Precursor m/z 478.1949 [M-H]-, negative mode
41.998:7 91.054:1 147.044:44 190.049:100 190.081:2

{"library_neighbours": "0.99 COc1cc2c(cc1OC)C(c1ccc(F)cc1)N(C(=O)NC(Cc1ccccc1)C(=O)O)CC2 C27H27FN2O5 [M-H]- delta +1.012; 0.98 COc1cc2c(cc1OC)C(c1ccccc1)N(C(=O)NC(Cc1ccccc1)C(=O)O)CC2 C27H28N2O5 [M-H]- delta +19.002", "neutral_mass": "479.2020", "candidate_formulas": "C27H27F2N3O3 (+0.3 ppm), C23H26FN9S (+1.2 ppm), C16H39Cl2N7OS2 (-2.7 ppm), C27H30FN3O2S (-4.4 ppm); 115 CHNOPSFCl formulas within 5 ppm", "formula": "C27H27F2N3O3", "fragments": "41.998 CNO-", "smiles": "O=C(O)C(Cc1ccccc1)NC(=O)N1CCN(C(c2ccc(F)cc2)c2ccc(F)cc2)CC1", "instrument": "Orbitrap ID-X", "collision_energy": "NCE 30%"}
